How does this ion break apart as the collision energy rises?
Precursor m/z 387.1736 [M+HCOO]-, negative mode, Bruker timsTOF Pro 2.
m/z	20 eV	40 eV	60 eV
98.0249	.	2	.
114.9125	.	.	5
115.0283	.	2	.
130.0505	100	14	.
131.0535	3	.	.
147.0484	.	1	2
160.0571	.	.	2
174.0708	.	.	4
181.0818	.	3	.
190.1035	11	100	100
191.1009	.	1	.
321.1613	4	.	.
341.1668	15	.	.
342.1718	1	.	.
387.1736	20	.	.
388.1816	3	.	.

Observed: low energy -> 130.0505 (C5H8NO3-) base peak; high energy -> 190.1035 (C12H13FN-) base peak.
{"fragments": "341.1668 C17H23F2N2O3-; 190.1035 C12H13FN-; 130.0505 C5H8NO3-", "formula": "C17H24F2N2O3", "smiles": "C(=O)(NCC(O)COC)NCC1(c2ccc(F)cc2F)CCCC1", "name": "1-{[1-(2,4-difluorophenyl)cyclopentyl]methyl}-3-[(2R)-2-hydroxy-3-methoxypropyl]urea"}
